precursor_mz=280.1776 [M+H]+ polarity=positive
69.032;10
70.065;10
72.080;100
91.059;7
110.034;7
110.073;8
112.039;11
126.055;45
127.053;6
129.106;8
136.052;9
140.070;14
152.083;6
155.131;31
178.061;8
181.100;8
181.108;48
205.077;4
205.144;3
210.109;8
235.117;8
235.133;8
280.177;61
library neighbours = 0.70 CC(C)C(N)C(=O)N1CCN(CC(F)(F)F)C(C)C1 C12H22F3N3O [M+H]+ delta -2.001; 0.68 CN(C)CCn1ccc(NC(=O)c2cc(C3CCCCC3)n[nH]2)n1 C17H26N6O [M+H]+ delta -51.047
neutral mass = 279.1695
candidate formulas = C13H21N5O2 (+2.9 ppm), C12H26ClN3O2 (-3.7 ppm), C13H29NOS2 (+4.5 ppm), C8H22ClN9 (+5.9 ppm), C10H25N5O2S (-9.2 ppm); 8 CHNOPSFCl formulas within 10 ppm
formula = C13H21N5O2
smiles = CNC(=O)C1(C(=O)Nc2ccn(CCN(C)C)n2)CC1
instrument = Bruker timsTOF Pro 2
collision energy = stepped 20/40/60 eV
ccs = 137.5
